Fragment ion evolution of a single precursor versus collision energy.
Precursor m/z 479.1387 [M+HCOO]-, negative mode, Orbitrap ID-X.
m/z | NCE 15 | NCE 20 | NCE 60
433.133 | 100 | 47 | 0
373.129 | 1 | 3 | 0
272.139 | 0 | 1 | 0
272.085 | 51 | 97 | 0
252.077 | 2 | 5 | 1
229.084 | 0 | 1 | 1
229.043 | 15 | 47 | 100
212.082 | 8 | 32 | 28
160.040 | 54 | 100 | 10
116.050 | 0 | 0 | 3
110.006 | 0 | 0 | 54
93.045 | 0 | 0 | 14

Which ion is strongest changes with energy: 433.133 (C23H21N4O3S-) at the low end, 229.043 (C12H9N2OS-) at the high end.
- Formula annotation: C23H22N4O3S
- Compound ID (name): N-PHENYL-6-({2-[2-(PHENYLFORMAMIDO)ACETAMIDO]ETHYL}SULFANYL)PYRIDINE-3-CARBOXAMIDE
- Molecular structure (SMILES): O=C(CNC(=O)c1ccccc1)NCCSc1ccc(C(=O)Nc2ccccc2)cn1
